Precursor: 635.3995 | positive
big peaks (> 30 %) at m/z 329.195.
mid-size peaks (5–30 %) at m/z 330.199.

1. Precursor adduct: [2M+Na]+
2. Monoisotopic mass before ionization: 306.2056
3. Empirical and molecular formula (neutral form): C16H26N4O2
4. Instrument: Bruker timsTOF Pro 2
5. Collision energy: 20/40/60 eV combined
6. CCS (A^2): 251.5
